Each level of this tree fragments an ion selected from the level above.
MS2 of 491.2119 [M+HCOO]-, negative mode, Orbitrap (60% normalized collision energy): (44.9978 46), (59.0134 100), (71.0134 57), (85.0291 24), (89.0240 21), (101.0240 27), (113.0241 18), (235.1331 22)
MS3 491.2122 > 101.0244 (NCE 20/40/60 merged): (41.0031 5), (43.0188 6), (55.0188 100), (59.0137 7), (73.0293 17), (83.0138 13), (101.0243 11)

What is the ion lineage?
C22H35O12- -(C18H30O9)-> C4H5O3-
Deduce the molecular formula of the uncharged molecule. C21H34O10
Into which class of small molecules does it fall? Organic oxygen compounds > Organooxygen compounds > Carbohydrates and carbohydrate conjugates
What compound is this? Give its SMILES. CC(=O)C1CC(C(C)(C)OC2OC(CO)C(O)C(O)C2O)CCC2(CO)OC(=O)CC12
Known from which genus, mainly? Atractylodes
